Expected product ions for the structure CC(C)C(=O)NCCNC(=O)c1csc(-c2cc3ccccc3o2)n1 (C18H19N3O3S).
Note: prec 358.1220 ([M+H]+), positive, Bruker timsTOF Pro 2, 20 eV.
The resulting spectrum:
large, over 30%	270.070 [C14H12N3OS+], 271.054 [C14H11N2O2S+], 288.081 [C14H14N3O2S+], 358.123 [C18H20N3O3S+]
medium, 5 to 30%	114.092 [C6H12NO+], 273.053, 340.111 [C18H18N3O2S+]
small, up to 5%	113.108 [C6H13N2+], 228.012 [C12H6NO2S+], 245.037, 290.078
CCS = 191.4
